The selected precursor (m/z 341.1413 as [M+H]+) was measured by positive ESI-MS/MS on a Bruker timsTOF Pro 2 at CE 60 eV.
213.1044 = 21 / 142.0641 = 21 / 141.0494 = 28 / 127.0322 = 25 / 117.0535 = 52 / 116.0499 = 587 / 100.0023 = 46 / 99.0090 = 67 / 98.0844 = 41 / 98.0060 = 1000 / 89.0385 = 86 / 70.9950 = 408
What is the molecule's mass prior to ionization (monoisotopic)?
340.1358
Which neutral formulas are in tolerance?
C20H21ClN2O (-0.6 ppm), C21H16N4O (+4.7 ppm), C18H20N4OS (-5.2 ppm), C12H21F5O5 (+9.1 ppm); 60 CHNOPSFCl formulas within 10 ppm
Deduce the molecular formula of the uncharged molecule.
C18H20N4OS
Which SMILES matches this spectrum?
N#Cc1ccc(CC(=O)N2CCCN(Cc3cscn3)CC2)cc1
